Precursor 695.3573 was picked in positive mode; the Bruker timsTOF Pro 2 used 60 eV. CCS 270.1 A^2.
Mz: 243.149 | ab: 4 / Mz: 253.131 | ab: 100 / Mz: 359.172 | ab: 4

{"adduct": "[2M+Na]+", "formula": "C21H24N2O2", "smiles": "O=C(C1Cc2ccccc2O1)N(CC1CCCCC1)c1ccccn1"}
